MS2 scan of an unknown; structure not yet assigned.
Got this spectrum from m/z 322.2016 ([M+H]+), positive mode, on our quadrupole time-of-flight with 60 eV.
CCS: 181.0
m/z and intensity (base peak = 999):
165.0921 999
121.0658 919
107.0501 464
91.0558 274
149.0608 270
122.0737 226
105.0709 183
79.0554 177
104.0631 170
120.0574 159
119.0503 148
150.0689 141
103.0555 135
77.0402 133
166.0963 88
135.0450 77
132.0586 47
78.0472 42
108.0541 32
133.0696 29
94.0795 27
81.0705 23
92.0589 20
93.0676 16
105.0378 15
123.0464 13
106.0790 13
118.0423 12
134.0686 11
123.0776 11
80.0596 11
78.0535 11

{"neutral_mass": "321.1940", "precursor_ion": "C18H28NO4+", "fragments": "165.0921 C10H13O2+, 149.0608 C9H9O2+, 121.0658 C8H9O+, 107.0501 C7H7O+, 91.0558 C7H7+", "diagnostic_ions": "121.0658 = methoxybenzyl; 107.0501 = hydroxybenzyl; 91.0558 = benzyl/tropylium", "formula": "C18H27NO4", "rdbe": "6", "groups": "amide, alcohol, methoxy, benzene ring", "smiles": "COc1cc(C)c(CN(C)C(=O)C2(O)CCCCC2)cc1OC"}
